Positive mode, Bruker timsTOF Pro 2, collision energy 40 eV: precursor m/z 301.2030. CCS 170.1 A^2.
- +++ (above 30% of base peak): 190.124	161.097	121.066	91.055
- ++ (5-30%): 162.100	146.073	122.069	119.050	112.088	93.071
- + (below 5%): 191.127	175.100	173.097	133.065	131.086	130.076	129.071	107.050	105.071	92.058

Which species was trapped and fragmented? [M+H]+. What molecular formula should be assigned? C17H24N4O. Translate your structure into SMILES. C1CC(c2ccccc2OC)N(Cc2nnc(CC)n2C)C1.
